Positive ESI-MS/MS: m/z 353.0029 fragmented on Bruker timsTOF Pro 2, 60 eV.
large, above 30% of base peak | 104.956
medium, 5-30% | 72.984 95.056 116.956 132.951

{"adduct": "[M+H]+", "formula": "C11H13ClN2O5S2", "precursor_ion": "C11H14ClN2O5S2+", "smiles": "COC(=O)CC1C(=O)NCCN1S(=O)(=O)c1ccc(Cl)s1"}
